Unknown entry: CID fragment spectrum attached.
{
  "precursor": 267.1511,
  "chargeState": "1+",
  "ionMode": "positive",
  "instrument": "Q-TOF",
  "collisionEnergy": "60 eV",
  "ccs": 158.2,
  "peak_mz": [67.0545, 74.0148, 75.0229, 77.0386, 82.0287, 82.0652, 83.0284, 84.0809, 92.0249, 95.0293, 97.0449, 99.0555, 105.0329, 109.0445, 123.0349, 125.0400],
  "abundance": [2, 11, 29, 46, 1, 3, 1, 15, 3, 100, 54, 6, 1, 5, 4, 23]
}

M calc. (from [M+H]+): 267.1511 - 1.0073 = 266.1438 Da
Candidates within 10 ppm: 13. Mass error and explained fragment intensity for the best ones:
C14H19FN2O2 +2.9 ppm, 100%
C14H22N2OS -5.5 ppm, 91%
C9H22N4O3S +9.6 ppm, 62%
In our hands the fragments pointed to C14H19FN2O2: +2.9 ppm, RDBE 6.
Product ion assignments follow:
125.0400 C7H6FO+, loss of C7H14N2O
109.0445 C7H6F+, loss of C7H14N2O2; fluorobenzyl
99.0555 C4H7N2O+, loss of C10H13FO
97.0449 C6H6F+, loss of C8H14N2O2
95.0293 C6H4F+, loss of C8H16N2O2
84.0809 C5H10N+, loss of C9H10FNO2; tetrahydropyridinium (piperidine type)
77.0386 C6H5+, loss of C8H15FN2O2; phenyl
75.0229 C6H3+, loss of C8H17FN2O2
74.0148 C6H2+, loss of C8H18FN2O2
Bond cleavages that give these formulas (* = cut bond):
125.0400 *COc1ccccc1F
97.0449 *c1ccccc1F
95.0293 *c1ccccc1F
77.0386 *c1ccccc1*
Identified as NC1CCN(C(=O)CCOc2ccccc2F)CC1 (molecular formula C14H19FN2O2).
